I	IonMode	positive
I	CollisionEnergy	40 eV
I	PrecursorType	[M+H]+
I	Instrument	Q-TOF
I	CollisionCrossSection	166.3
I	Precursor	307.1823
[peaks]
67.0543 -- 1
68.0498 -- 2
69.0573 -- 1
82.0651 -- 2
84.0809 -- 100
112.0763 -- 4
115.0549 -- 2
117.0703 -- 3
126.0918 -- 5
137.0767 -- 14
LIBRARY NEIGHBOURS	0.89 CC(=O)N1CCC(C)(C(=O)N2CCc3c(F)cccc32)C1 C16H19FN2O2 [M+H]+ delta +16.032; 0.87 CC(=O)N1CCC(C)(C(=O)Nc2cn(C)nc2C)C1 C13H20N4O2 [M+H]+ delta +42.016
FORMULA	C17H23FN2O2
GROUPS	amide, benzene ring, pyrrolidine, aryl fluoride
SMILES	CC(=O)N1CCC(C)(C(=O)NCCc2ccc(F)cc2C)C1
NAME	1-acetyl-N-[2-(4-fluoro-2-methylphenyl)ethyl]-3-methylpyrrolidine-3-carboxamide
